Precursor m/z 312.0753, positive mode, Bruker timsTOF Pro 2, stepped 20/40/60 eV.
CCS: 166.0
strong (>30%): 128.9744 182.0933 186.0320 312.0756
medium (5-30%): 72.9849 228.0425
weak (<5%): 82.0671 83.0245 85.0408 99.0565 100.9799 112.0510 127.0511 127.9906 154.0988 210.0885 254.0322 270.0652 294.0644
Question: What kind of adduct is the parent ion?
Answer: [M+H]+
Question: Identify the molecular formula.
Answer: C13H14ClN3O4
Question: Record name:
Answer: (2R,6R)-4-(5-chlorofuran-2-carbonyl)-2-methyl-6-(5-methyl-1,3,4-oxadiazol-2-yl)morpholine
Question: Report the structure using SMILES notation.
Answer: Cc1nnc(C2CN(C(=O)c3ccc(Cl)o3)CC(C)O2)o1
